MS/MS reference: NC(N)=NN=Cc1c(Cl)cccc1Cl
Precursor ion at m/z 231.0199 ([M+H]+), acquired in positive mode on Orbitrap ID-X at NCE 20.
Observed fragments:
ABUNDANT, 30-100% | 231.0206, 213.9940
LESS ABUNDANT, 5-30% | 171.9719, 85.0508
LOW ABUNDANCE, 0-5% | 58.0399, 188.9985, 43.0291, 60.0555
